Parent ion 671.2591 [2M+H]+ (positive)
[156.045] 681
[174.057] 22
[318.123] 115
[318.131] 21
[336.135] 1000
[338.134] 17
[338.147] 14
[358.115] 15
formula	C19H17N3O3
precursor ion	C38H35N6O6+
rdbe	13
smiles	NC(=O)CCOc1ccc(NC(=O)c2cccc3cccnc23)cc1
instrument	Bruker timsTOF Pro 2
collision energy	20/40/60 eV combined
ccs	245.0
